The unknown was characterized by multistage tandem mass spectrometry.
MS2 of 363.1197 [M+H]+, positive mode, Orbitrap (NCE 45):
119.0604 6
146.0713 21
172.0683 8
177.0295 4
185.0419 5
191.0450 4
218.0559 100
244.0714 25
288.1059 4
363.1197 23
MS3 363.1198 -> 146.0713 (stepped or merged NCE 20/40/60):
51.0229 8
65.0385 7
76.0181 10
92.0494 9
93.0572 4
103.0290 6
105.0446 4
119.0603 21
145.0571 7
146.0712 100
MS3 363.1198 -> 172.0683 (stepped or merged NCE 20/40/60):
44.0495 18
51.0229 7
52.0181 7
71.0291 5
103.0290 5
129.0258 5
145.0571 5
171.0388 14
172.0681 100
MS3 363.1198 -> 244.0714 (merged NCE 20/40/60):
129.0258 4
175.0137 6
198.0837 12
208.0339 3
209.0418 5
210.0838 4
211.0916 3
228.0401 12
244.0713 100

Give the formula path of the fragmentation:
C16H17F2N6S+ -(C8H9F2N3S)-> C8H8N3+
C16H17F2N6S+ -(C9H9N3S)-> C7H8F2N3+
C16H17F2N6S+ -(C6H5N3)-> C10H12F2N3S+
Formula	C16H16F2N6S
Smiles	CSc1nc(C(F)F)cc(N2CCN(c3ccc(C#N)nc3)CC2)n1
